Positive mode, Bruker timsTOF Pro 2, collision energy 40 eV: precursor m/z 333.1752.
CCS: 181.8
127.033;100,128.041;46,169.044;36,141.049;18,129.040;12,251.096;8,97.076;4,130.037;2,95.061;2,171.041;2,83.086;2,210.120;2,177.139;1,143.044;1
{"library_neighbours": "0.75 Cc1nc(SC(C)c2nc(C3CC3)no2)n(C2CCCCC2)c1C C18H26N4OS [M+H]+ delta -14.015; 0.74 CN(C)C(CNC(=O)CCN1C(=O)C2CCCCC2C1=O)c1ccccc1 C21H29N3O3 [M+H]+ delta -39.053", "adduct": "[M+H]+", "neutral_mass": "332.1671", "candidate_formulas": "C12H19F3N8 (-1.7 ppm), C17H24N4OS (+2.5 ppm), C11H26F2N4O3S (-4.3 ppm); 36 CHNOPSFCl formulas within 10 ppm", "formula": "C17H24N4OS", "fragments": "141.049 C6H9N2S+; 128.041 C5H8N2S+; 127.033 C5H7N2S+", "smiles": "Cc1c(C)nc(SCc2nc(C3CC3)no2)n1C1CCCCC1"}
